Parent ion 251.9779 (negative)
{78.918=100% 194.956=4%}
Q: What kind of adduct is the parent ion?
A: [M-H]-
Q: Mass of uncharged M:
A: 252.9851
Q: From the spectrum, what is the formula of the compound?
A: C9H8BrN3O
Q: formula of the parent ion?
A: C9H7BrN3O-
Q: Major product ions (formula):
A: 194.956 C7H4BrN2-; 78.918 Br-
Q: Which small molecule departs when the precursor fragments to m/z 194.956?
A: C2H3NO
Q: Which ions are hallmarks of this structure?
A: 78.918 = bromide
Q: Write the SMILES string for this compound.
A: CNC(=O)c1n[nH]c2ccc(Br)cc12
Q: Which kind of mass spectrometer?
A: Orbitrap ID-X
Q: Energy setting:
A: NCE 60%
